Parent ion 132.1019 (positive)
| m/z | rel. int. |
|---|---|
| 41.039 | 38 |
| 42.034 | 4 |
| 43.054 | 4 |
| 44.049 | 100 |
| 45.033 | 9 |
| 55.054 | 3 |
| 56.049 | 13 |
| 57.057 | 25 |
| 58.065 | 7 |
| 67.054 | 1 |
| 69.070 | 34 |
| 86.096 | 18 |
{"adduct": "[M+H]+", "neutral_mass": "131.0946", "candidate_formulas": "C6H13NO2 (0.0 ppm)", "formula": "C6H13NO2", "precursor_ion": "C6H14NO2+", "class": "Carboxylic acids and derivatives / Amino acids, peptides, and analogues", "np_class": "Amino acids and Peptides; Small peptides; Aminoacids", "smiles": "CCC(C)C(N)C(=O)O", "reported_from": "Caenorhabditis elegans, Homo sapiens, Escherichia coli and others", "instrument": "Orbitrap ID-X", "collision_energy": "NCE 60%"}
